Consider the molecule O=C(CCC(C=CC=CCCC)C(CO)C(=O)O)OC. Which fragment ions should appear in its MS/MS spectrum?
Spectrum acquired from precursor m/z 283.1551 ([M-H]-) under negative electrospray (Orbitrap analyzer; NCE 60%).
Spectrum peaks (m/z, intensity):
+++ (above 30% of base peak): 41.0029 [C2HO-] | ++ (5-30%): 60.9928, 73.0291 [C3H5O2-], 81.0342 [C5H5O-], 95.0499 [C6H7O-], 106.0421 [C7H6O-], 107.0498 [C7H7O-], 177.1278 [C12H17O-]
